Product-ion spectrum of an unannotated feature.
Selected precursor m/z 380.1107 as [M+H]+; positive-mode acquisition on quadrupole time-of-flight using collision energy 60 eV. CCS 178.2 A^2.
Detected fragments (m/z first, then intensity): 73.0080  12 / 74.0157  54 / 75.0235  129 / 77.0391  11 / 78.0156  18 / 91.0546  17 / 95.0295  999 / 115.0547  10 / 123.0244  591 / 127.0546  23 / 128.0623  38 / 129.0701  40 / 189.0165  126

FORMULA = C19H16F3NO4
GROUPS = carboxylic acid; amide; benzene ring; pyrrolidine; trifluoromethyl
SMILES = O=C(O)C1CN(C(=O)c2ccccc2OC(F)(F)F)CC1c1ccccc1
